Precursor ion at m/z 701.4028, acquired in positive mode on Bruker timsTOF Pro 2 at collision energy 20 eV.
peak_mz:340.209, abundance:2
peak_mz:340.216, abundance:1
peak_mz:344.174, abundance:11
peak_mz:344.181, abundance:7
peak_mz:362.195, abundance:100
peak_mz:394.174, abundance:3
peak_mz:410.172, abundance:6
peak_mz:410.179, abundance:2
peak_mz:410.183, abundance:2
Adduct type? [2M+Na]+
So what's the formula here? C19H25N5O
Annotated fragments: 362.195 C19H25N5NaO+
